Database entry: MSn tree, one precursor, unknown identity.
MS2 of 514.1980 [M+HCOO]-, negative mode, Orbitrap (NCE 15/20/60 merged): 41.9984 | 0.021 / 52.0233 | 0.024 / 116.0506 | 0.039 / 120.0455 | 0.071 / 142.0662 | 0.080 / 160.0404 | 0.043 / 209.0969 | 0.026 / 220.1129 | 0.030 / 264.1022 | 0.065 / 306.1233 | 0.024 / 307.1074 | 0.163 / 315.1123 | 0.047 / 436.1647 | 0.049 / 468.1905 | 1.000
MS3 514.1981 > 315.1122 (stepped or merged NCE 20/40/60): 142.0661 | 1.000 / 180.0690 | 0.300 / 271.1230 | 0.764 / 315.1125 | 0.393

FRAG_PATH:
C29H28N3O6- -(C9H13NO4)-> C20H15N2O2-
Q: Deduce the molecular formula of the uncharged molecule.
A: C28H27N3O4
Q: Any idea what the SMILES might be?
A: COC(=O)C(Cc1ccccc1)NC(=O)C(Cc1c[nH]c2ccccc12)NC(=O)c1ccccc1
